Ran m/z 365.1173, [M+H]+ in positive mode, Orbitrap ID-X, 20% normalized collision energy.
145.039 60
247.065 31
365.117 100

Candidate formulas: C18H16N6OS (-1.7 ppm), C13H24F3O4PS (+4.2 ppm), C15H17FN6O2S (-4.8 ppm); 63 CHNOPSFCl formulas within 5 ppm
Elemental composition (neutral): C18H16N6OS
SMILES: O=C(c1cnc2ccccn12)N1CCN(c2ncnc3ccsc23)CC1
